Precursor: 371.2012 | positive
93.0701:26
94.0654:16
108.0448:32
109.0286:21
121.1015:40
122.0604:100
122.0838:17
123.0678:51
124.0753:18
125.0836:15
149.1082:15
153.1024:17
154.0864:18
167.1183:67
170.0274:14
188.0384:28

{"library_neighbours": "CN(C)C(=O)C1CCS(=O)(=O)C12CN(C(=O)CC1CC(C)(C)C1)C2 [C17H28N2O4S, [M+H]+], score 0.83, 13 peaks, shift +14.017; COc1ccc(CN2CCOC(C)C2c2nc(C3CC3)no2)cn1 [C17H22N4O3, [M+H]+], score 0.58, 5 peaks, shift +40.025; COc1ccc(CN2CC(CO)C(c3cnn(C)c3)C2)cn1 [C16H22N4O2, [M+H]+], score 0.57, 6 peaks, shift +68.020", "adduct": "[M+H]+", "candidate_formulas": "C18H30N2O4S (+3.5 ppm), C15H34N2O4S2 (-5.6 ppm), C14H23F5N6 (+9.4 ppm); 60 CHNOPSFCl formulas within 10 ppm", "formula": "C18H30N2O4S", "fragments": "167.1183 C9H15N2O+; 123.0678 C7H9NO+; 122.0604 C7H8NO+; 121.1015 C9H13+; 108.0448 C6H6NO+", "smiles": "CN(C)C(=O)C1CCS(=O)(=O)C12CN(C(=O)CCCC1CCCC1)C2", "instrument": "Bruker timsTOF Pro 2", "collision_energy": "40 eV", "ccs": "194.4"}
